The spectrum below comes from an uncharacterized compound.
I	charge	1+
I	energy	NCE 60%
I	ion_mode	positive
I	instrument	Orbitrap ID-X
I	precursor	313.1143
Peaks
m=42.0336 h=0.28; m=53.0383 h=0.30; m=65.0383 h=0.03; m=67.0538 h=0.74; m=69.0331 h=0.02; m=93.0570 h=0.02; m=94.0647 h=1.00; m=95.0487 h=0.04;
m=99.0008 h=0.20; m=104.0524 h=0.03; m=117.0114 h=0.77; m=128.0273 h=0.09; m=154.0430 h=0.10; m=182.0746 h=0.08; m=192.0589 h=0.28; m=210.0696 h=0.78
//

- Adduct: [M+H]+
- Peak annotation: 210.0696 C9H12N3OS+; 192.0589 C9H10N3S+; 154.0430 C6H8N3S+; 99.0008 C3H3N2S+; 94.0647 C6H8N+; 67.0538 C5H7+; 53.0383 C4H5+; 42.0336 C2H4N+
- Which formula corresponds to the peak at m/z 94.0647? C6H8N+
- Write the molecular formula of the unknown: C13H20N4OS2
- What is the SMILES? Cc1nnc(N2CCCC(C(=O)N3CCSCC3)C2)s1
